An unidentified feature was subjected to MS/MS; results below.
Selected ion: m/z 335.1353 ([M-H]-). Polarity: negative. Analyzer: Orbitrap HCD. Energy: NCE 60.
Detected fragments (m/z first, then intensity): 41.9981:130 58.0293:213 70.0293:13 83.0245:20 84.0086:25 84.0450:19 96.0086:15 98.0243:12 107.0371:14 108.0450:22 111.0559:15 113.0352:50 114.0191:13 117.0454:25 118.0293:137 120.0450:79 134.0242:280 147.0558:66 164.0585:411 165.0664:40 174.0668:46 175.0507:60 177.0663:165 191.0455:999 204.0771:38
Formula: C15H20N4O5
Smiles: CNC(=O)c1ccc(OC)c(NC(=O)CNC(=O)CNC(C)=O)c1
